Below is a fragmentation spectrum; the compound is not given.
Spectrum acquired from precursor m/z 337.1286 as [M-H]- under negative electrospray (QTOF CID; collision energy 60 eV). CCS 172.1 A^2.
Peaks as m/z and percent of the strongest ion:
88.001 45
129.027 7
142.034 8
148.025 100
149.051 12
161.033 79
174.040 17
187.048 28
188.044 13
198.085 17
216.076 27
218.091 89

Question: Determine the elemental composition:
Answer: C16H17F3N4O
Question: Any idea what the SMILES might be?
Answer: Cc1cccnc1C(=O)N1CCCC(c2ncc(C(F)(F)F)[nH]2)C1
